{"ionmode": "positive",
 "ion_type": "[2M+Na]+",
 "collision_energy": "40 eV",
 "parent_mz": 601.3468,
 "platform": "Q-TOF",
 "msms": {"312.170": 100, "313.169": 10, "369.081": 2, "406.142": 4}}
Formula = C16H23N3O2
Precursor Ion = C32H46N6NaO4+
